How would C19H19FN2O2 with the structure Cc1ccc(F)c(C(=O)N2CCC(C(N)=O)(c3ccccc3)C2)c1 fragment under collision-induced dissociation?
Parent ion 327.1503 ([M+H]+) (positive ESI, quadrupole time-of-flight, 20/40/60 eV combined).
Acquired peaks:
above 30% of base peak:
109.0452 [C7H6F+] 137.0401 [C8H6FO+] 282.1294 [C18H17FNO+]
5-30%:
83.0298 327.1510 [C19H20FN2O2+]
CCS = 248.3
